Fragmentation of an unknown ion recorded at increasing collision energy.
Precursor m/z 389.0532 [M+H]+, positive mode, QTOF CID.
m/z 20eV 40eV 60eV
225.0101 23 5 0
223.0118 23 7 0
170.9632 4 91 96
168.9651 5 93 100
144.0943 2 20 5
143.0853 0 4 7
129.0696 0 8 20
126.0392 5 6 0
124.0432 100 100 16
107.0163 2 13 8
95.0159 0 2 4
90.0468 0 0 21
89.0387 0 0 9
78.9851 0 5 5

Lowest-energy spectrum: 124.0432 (C3H10NO2S+) on top. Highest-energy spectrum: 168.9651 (C7H6Br+) on top.
- Main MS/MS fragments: 223.0118 C11H12Br+, 168.9651 C7H6Br+, 144.0943 C11H12+, 124.0432 C3H10NO2S+, 107.0163 C3H7O2S+
- what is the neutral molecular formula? C15H21BrN2O3S
- Structure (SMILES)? CS(=O)(=O)CCNC(=O)NC(c1ccc(Br)cc1)C1CCC1
- What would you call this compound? 1-[(4-bromophenyl)(cyclobutyl)methyl]-3-(2-methanesulfonylethyl)urea
